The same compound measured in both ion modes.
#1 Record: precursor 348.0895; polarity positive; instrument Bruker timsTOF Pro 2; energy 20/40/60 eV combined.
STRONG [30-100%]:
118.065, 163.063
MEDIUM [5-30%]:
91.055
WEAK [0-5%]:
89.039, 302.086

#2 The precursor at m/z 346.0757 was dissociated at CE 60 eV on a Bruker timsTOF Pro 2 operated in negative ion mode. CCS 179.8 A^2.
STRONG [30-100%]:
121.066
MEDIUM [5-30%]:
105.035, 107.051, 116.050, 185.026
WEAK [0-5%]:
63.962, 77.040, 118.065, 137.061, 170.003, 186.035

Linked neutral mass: 347.0822 from 348.0895 as [M+H]+, 347.0830 from 346.0757 as [M-H]-
{"formula": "C17H17NO5S", "fragments": "from the [M+H]+ precursor, 163.063 C9H9NO2+, 118.065 C8H8N+, 91.055 C7H7+, 89.039 C7H5+", "smiles": "COCc1ccc(S(=O)(=O)N2c3ccccc3CC2C(=O)O)cc1"}
